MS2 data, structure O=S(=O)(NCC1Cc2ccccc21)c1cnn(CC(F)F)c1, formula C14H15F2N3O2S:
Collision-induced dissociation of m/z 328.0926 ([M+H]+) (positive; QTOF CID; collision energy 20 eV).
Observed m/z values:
mz,intensity
91.055,87
115.055,22
117.071,377
132.081,80
133.089,68
195.004,999
197.019,29
212.031,54
224.030,251
328.093,230
CCS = 168.7
